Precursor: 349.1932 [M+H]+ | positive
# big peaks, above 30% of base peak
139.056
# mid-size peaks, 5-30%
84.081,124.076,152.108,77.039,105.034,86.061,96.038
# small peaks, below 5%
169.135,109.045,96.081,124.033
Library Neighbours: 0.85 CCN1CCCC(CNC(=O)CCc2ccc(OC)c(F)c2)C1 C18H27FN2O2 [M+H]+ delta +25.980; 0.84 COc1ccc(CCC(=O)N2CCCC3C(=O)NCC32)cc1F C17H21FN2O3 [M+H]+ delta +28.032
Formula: C19H25FN2O3
Rdbe: 8
Smiles: COc1ccc(CCC(=O)N2CCC(N3CCCC3=O)CC2)cc1F
Instrument: Bruker timsTOF Pro 2
Collision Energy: 60 eV
Ccs: 181.9
